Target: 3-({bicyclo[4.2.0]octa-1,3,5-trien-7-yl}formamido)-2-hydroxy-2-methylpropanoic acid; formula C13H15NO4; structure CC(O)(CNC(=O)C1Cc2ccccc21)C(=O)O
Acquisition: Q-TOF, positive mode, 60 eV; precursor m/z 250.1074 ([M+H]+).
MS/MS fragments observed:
{77.0397, 100}, {91.0551, 14}, {102.0471, 7}, {103.0547, 89}, {115.0546, 11}, {117.0582, 16}, {118.0651, 26}, {132.0819, 12}.
